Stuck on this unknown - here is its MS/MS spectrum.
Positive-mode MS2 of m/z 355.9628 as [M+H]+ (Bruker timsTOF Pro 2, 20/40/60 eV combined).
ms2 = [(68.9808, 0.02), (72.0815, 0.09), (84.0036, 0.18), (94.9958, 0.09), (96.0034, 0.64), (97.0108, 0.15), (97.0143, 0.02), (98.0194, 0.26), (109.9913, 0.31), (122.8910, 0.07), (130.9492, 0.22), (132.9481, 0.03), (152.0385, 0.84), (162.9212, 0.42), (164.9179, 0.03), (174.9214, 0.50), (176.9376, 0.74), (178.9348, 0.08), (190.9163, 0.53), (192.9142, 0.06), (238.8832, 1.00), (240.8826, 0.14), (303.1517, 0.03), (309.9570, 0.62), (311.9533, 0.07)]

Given [M+H]+, one obtains M = 355.9628 - 1.0073 = 354.9555 Da.
The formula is C10H14BrNO4S2 (+2.1 ppm, RDBE 4).
Main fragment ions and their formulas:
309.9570 C9H13BrNO2S2+, loss of formic acid (or H2O + CO) (CH2O2)
238.8832 C5H4BrO2S2+, loss of C5H11NO2
176.9376 C5H6BrS+, loss of C5H9NO4S
174.9214 C5H4BrS+, loss of C5H11NO4S
162.9212 C4H4BrS+, loss of C6H11NO4S
152.0385 C4H10NO3S+, loss of C6H5BrOS
96.0034 C5H4S+, loss of C5H11BrNO4S
Rough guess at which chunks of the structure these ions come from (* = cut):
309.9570 *CN(CCC)S(=O)(=O)c1sc(C)cc1Br
238.8832 *S(=O)(=O)c1sc(C)cc1Br
176.9376 *c1sc(C)cc1Br
174.9214 *c1sc(C)cc1Br
Structure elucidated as S(=O)(=O)(c1sc(C)cc1Br)N(CCC)CC(=O)O; its formula is C10H14BrNO4S2.
